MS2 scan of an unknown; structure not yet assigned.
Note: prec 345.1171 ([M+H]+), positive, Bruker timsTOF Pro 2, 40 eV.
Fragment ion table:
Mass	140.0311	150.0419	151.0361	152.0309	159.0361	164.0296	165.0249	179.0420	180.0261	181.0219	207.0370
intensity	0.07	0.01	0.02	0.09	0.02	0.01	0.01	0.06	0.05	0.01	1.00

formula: C17H14F2N4O2
smiles: COc1ncccc1N(C)C(=O)c1cnn(-c2ccc(F)cc2F)c1
